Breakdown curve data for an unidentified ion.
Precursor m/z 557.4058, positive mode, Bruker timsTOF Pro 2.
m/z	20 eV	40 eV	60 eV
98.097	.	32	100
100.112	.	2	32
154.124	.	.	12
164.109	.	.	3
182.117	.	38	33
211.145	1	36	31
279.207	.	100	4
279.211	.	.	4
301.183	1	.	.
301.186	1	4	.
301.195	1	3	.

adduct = [2M+H]+
fragments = 279.207 C16H27N2O2+; 211.145 C11H19N2O2+; 182.117 C10H16NO2+; 154.124 C9H16NO+; 100.112 C6H14N+; 98.097 C6H12N+
formula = C16H26N2O2
smiles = C=C(C)CN(CC)C(=O)C1CC(=O)N(C2CCCC2)C1
